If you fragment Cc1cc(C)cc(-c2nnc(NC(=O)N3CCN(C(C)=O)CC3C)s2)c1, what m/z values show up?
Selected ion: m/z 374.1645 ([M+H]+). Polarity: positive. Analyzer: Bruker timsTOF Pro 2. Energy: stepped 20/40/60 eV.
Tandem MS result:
+++, > 30 %: [127.0876 [C6H11N2O+] 143.1189 [C7H15N2O+] 232.0543 [C11H10N3OS+]]
++, 5–30 %: [84.0809 [C5H10N+] 86.0604 [C4H8NO+] 101.1080 [C5H13N2+] 105.0706 [C8H9+] 126.0922 [C7H12NO+] 131.0738 132.0814 234.0524 374.1643 [C18H24N5O2S+]]
